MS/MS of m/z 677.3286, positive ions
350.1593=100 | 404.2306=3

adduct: [2M+Na]+
neutral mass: 327.1695
formula: C17H21N5O2
fragments: 350.1593 C17H21N5NaO2+
instrument: Bruker timsTOF Pro 2
collision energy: 20 eV
ccs: 257.9
